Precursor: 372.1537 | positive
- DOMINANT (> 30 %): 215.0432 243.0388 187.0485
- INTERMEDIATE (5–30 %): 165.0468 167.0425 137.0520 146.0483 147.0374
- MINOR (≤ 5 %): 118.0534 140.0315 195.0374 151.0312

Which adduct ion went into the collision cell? [M+H]+. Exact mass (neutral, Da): 371.1457. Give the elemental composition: C17H20F3N3O3. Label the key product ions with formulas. 243.0388 C10H6F3N2O2+; 215.0432 C9H6F3N2O+; 187.0485 C8H6F3N2+. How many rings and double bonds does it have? 8. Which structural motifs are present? amide, benzene ring, imidazole, trifluoromethyl. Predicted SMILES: C1OCCC1CN(CC)C(=O)c1ccc2c(c1)[nH]c(=O)n2CC(F)(F)F. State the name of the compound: N-ethyl-2-oxo-N-[(oxolan-3-yl)methyl]-1-(2,2,2-trifluoroethyl)-2,3-dihydro-1H-1,3-benzodiazole-5-carboxamide. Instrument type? Bruker timsTOF Pro 2. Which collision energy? 60 eV. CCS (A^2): 184.8.
